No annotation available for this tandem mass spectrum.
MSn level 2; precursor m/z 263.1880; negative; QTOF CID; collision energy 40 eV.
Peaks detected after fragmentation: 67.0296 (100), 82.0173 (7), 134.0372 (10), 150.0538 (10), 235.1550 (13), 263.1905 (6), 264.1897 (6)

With [M-H]- as the ion type, we get M = 263.1880 + 1.0073 = 264.1953.
Exam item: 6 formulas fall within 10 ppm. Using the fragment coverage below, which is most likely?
C14H24N4O +1.0 ppm, 80%
C13H28O5 +6.1 ppm, 16%
C7H21FN10 +6.8 ppm, 77%
Unlike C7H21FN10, C14H24N4O can explain m/z 134.0372, namely as C6H4N3O-.
Most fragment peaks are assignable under C14H24N4O, so it is kept (+1.0 ppm, RDBE 5).
Working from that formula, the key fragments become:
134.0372 C6H4N3O-, loss of C8H19N
67.0296 C3H3N2-, loss of C11H20N2O
Q: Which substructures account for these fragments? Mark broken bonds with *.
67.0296 *c1ccn[nH]1
Confirmed: CCCC(NCCNC(=O)c1ccn[nH]1)C1CCC1 (C14H24N4O).
